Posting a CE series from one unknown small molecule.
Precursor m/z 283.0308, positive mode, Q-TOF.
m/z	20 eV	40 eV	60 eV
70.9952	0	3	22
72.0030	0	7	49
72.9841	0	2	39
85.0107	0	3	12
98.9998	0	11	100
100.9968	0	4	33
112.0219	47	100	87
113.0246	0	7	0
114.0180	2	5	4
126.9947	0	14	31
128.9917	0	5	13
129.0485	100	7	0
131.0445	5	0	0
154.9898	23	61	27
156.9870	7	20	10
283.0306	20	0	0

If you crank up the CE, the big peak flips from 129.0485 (C5H9N2S+) to 98.9998 (C5H4Cl+).
Question: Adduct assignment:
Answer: [M+H]+
Question: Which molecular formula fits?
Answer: C12H11ClN2O2S
Question: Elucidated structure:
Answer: Cc1csc(CNC(=O)c2cc(Cl)ccc2O)n1
